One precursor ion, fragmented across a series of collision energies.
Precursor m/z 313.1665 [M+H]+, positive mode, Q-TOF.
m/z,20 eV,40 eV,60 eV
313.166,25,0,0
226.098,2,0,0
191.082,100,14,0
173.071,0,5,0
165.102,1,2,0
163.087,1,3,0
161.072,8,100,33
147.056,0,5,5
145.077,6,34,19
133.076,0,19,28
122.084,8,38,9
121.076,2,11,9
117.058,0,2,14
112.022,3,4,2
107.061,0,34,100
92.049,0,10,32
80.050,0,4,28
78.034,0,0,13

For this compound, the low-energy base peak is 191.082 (C10H11N2O2+) and the high-energy base peak is 107.061 (C6H7N2+).
Fragment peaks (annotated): 191.082 C10H11N2O2+, 161.072 C9H9N2O+, 145.077 C9H9N2+, 133.076 C8H9N2+, 122.084 C7H10N2+, 121.076 C7H9N2+, 117.058 C8H7N+, 107.061 C6H7N2+. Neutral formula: C17H20N4O2. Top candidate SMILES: CN(Cc1ccncc1)C(=O)c1cccnc1N1CCOCC1. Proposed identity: N-methyl-2-(morpholin-4-yl)-N-[(pyridin-4-yl)methyl]pyridine-3-carboxamide.
